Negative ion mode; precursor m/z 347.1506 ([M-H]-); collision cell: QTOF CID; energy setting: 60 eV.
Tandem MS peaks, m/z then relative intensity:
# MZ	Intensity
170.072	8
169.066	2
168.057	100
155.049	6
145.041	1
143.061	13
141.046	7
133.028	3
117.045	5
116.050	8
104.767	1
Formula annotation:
C20H20N4O2
Identify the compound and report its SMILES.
COC(C(=O)N1CCc2nc[nH]c2C1c1cccnc1)c1ccccc1
